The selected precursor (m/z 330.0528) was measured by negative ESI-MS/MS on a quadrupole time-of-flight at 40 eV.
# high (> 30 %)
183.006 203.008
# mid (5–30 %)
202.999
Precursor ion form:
[M-H]-
Mass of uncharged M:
331.0602
Based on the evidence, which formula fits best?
C13H12F3N3O2S
Looking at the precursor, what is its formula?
C13H11F3N3O2S-
Annotation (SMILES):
CN(Cc1ccsc1)C(=O)Nc1cc(C(F)(F)F)c[nH]c1=O
What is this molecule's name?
3-methyl-1-[2-oxo-5-(trifluoromethyl)-1,2-dihydropyridin-3-yl]-3-[(thiophen-3-yl)methyl]urea
